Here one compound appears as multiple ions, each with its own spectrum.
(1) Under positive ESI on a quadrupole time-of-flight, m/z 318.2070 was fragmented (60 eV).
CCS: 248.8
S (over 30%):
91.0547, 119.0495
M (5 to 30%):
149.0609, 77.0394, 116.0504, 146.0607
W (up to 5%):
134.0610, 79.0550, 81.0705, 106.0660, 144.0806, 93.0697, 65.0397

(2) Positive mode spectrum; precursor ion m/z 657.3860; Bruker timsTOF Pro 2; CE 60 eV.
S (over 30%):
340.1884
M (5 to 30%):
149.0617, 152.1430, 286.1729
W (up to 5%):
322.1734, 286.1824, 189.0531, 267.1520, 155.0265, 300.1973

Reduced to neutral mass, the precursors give 317.1997 from 318.2070 as [M+H]+, 317.1984 from 657.3860 as [2M+Na]+.
Question: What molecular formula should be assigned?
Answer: C19H27NO3
Question: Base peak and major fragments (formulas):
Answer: from the [2M+Na]+ precursor, 340.1884 C19H27NNaO3+, 152.1430 C10H18N+
Question: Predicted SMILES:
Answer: COCc1ccccc1C(=O)N1CCCC1C1CCCCC1O
Question: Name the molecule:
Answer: 2-{1-[2-(methoxymethyl)benzoyl]pyrrolidin-2-yl}cyclohexan-1-ol
